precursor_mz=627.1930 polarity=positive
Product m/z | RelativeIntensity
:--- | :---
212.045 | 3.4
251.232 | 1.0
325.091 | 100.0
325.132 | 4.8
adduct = [2M+Na]+
formula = C14H14N4O4
rdbe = 10
smiles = O=C(NC1CCOC1C(=O)O)c1cc(-n2cccn2)ccn1
instrument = Bruker timsTOF Pro 2
collision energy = 60 eV
ccs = 220.5
